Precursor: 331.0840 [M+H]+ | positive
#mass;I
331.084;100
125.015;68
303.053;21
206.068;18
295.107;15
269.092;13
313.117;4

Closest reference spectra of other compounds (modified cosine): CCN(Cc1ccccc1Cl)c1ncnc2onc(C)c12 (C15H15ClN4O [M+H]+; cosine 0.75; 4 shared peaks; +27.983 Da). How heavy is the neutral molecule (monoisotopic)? 330.0771. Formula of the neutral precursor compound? C17H15ClN2O3. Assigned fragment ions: 303.053 C15H12ClN2O3+, 295.107 C17H15N2O3+, 269.092 C15H13N2O3+, 206.068 C10H10N2O3+, 125.015 C7H6Cl+. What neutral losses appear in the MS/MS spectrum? C2H4 (ethylene) to 303.053, ClH (hydrogen chloride) to 295.107. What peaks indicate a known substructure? 125.015 = chlorobenzyl. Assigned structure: c1cc(Cl)ccc1COc1cccn2cc(C(=O)OCC)nc12. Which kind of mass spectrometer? Orbitrap ID-X. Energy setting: 20% (normalized).
